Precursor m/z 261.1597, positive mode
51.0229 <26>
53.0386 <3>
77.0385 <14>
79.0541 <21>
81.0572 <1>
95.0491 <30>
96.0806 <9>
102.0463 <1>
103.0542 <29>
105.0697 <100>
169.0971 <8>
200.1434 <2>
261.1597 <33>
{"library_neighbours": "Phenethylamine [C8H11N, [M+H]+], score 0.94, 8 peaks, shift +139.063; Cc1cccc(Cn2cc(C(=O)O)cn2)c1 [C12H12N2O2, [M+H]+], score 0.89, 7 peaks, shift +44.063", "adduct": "[M+H]+", "formula": "C15H20N2O2", "fragments": "169.0971 C8H13N2O2+; 105.0697 C8H9+; 103.0542 C8H7+; 96.0806 C6H10N+; 95.0491 C6H7O+; 79.0541 C6H7+; 77.0385 C6H5+; 51.0229 C4H3+", "diagnostic_ions": "77.0385 = phenyl", "class": "Organoheterocyclic compounds / Azaspirodecane derivatives", "smiles": "C(Cc1ccccc1)N1CCC2(CC1)CNC(=O)O2", "name": "fenspiride", "instrument": "Orbitrap ID-X, MSn scans merged into one pseudo-MS2", "collision_energy": "NCE 20/40/45/60 merged"}
